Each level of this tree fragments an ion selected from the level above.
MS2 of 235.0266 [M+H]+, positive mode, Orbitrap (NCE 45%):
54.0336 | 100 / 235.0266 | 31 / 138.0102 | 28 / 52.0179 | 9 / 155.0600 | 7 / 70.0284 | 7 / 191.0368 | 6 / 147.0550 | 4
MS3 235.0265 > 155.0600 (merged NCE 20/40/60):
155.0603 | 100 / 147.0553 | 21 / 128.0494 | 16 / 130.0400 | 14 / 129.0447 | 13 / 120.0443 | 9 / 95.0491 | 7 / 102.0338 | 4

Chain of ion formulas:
C11H8ClN2O2+ -(CHClO2)-> C10H7N2+
Q: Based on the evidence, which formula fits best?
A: C11H7ClN2O2
Q: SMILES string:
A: O=C(O)c1cnc(-c2ccccc2Cl)nc1
Q: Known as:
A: 2-(2-CHLOROPHENYL)PYRIMIDINE-5-CARBOXYLIC ACID
